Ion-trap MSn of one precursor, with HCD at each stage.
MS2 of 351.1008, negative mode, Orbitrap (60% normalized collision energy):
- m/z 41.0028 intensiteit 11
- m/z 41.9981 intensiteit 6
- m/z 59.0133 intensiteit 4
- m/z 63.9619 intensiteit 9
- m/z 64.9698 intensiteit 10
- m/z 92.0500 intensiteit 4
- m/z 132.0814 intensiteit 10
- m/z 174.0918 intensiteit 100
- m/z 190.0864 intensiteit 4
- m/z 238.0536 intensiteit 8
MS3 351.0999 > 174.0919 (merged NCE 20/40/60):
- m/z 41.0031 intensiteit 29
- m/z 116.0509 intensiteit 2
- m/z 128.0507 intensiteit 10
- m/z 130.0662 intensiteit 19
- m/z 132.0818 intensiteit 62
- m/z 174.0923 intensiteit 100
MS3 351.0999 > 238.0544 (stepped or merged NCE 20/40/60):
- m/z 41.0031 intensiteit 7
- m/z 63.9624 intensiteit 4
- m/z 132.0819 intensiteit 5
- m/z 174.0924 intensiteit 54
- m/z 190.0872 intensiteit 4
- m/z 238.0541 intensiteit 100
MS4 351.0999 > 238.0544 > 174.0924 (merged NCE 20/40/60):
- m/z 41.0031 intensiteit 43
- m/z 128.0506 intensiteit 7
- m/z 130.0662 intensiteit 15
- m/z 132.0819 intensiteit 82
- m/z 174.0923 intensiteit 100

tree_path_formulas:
C16H19N2O5S- -(C5H7NO4S)-> C11H12NO-
C16H19N2O5S- -(C5H7NO2)-> C11H12NO3S- -(O2S)-> C11H12NO-
Q: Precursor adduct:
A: [M-H]-
Q: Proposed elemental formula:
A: C16H20N2O5S
Q: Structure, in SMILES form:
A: C=CCN(CC(=O)O)S(=O)(=O)c1ccc2c(c1)CCCN2C(C)=O
